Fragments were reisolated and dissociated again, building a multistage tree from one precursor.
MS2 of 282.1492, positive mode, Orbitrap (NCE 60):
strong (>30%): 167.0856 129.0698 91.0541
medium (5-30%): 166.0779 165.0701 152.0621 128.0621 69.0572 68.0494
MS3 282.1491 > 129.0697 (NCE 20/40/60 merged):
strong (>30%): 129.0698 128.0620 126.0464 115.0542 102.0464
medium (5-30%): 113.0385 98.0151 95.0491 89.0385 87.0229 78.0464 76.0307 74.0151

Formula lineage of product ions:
C18H20NO2+ -(C8H11NO2)-> C10H9+
adduct: [M+H]+
formula: C18H19NO2
smiles: O=C(O)C(c1ccccc1)(c1ccccc1)C1CCNC1
